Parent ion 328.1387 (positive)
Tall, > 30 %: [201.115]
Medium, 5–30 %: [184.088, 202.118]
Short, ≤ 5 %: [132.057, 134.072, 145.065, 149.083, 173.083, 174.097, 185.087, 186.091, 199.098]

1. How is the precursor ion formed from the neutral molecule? [M+H]+
2. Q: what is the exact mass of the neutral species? 327.1307
3. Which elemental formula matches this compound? C14H16F3N5O
4. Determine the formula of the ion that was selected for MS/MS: C14H17F3N5O+
5. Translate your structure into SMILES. Cc1nnc(N2CCCC2C(=O)NCC(F)(F)F)c(C#N)c1C
6. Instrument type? Bruker timsTOF Pro 2
7. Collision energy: 40 eV
8. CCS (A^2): 170.4
